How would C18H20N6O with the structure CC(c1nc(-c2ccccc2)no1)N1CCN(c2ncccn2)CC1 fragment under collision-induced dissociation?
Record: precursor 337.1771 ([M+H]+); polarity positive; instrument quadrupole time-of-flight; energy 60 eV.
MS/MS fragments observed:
mz & INTENSITY & annotation \\
148.087 & 1.00 & C8H10N3+ \\
122.072 & 0.48 & C6H8N3+ \\
79.029 & 0.22 & C4H3N2+ \\
133.064 & 0.16 &  \\
106.040 & 0.09 & C5H4N3+ \\
78.034 & 0.07 &  \\
80.049 & 0.07 &  \\
95.061 & 0.06 &  \\
96.056 & 0.05 & C4H6N3+ \\
120.056 & 0.04 & C6H6N3+ \\
131.061 & 0.04 & C8H7N2+ \\
162.091 & 0.03 &  \\
119.061 & 0.03 & C7H7N2+ \\
121.076 & 0.03 & C7H9N2+ \\
146.072 & 0.03 & C8H8N3+ \\
108.056 & 0.03 & C5H6N3+ \\
CCS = 185.0
